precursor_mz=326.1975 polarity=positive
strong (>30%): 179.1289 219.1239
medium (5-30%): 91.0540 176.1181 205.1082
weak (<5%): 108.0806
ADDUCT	[M+H]+
NEUTRAL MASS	325.1903
CANDIDATE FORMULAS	C18H23N5O (-0.1 ppm), C18H31NS2 (+1.3 ppm), C10H27N7O3S (+1.9 ppm), C13H23F4N5 (+3.9 ppm); 10 CHNOPSFCl formulas within 5 ppm
FORMULA	C18H23N5O
FRAGMENTS	219.1239 C11H15N4O+, 205.1082 C10H13N4O+, 179.1289 C9H15N4+, 176.1181 C10H14N3+, 91.0540 C7H7+
SMILES	O=C(NCc1ccccc1)NCC1CCN(c2ncccn2)CC1
INSTRUMENT	Orbitrap ID-X
COLLISION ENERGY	30% (normalized)
